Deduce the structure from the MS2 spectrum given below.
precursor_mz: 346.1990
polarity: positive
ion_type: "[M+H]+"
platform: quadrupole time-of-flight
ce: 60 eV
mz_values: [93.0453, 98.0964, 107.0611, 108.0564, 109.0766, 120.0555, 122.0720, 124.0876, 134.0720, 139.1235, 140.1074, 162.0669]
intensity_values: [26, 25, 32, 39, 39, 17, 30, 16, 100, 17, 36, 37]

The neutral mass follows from [M+H]+ as 346.1990 - 1.0073 = 345.1917 Da.
10 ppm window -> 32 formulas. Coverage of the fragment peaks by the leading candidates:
C16H23N7O2 +1.2 ppm, 100%
C13H24FN7O3 -2.2 ppm, 91%
C14H22F3N7 +8.2 ppm, 91%
Assigned: C16H23N7O2; ppm error +1.2; rings + double bonds 9.
Fragment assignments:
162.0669 C8H8N3O+, loss of C8H16N4O
140.1074 C8H14NO+, loss of C8H10N6O
109.0766 C6H9N2+, loss of C10H15N5O2
107.0611 C6H7N2+, loss of C10H17N5O2
93.0453 C5H5N2+, loss of C11H19N5O2
Fragment-to-structure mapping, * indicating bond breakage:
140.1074 *CCN(CC(*)(C)C)C(C)=O
109.0766 *N1CCN(*)C(C)(C)C1
Taken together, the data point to n1nc(C(=O)N2CCN(C(C)=O)CC2(C)C)c(C)n1-c1ccn(C)n1 (C16H23N7O2).
